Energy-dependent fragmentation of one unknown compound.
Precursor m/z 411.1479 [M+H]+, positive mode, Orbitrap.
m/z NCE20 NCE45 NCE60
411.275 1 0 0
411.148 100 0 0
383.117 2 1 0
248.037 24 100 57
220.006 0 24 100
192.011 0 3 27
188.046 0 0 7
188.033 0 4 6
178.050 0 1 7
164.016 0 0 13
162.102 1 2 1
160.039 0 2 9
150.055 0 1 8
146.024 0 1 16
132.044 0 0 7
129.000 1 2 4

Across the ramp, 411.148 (C21H23N4O3S+) is the base peak at the low end and 220.006 (C10H6NO3S+) at the high end.
Which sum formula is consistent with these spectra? C21H22N4O3S. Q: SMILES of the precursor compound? O=C(Nc1cccc(C(=O)N2CCN(c3ccccn3)CC2)c1)C1=CSCCO1. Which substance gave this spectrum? N-{3-[4-(PYRIDIN-2-YL)PIPERAZINE-1-CARBONYL]PHENYL}-5,6-DIHYDRO-1,4-OXATHIINE-2-CARBOXAMIDE.
